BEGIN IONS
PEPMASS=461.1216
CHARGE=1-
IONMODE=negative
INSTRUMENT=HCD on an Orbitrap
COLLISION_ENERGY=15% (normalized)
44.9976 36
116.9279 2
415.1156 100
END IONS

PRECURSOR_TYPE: [M+HCOO]-
Give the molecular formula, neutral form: C21H24N2O3S2
Proposed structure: O=C(NC1CC2CC1CN2S(=O)(=O)c1ccc2c(c1)CCCC2)c1cccs1
